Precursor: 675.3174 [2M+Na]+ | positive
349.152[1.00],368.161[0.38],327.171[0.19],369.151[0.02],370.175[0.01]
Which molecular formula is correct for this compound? C19H22N2O3
Major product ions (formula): 349.152 C19H22N2NaO3+
MS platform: Bruker timsTOF Pro 2
Energy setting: 40 eV
Collision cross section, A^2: 269.3
